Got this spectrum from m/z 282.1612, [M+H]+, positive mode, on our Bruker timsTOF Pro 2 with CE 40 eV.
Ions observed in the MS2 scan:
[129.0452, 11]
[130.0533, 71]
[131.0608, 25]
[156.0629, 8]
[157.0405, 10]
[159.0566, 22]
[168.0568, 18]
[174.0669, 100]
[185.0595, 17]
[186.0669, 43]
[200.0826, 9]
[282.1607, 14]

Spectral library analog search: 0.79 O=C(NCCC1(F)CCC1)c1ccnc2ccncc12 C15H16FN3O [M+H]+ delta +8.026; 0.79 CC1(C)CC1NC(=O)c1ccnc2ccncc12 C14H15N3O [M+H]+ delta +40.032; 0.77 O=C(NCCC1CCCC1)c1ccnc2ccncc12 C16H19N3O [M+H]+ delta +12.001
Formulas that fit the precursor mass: C9H21ClFN7 (+2.9 ppm), C17H19N3O (+4.0 ppm), C12H19F4N3 (+8.6 ppm); 14 CHNOPSFCl formulas within 10 ppm
Candidate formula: C17H19N3O
Q: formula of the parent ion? C17H20N3O+
Identify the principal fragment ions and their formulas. 186.0669 C10H8N3O+, 185.0595 C10H7N3O+, 174.0669 C9H8N3O+, 168.0568 C10H6N3+, 159.0566 C9H7N2O+, 131.0608 C8H7N2+, 130.0533 C8H6N2+, 129.0452 C8H5N2+
Annotated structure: O=C(NC1CC12CCCCC2)c1ccnc2ccncc12
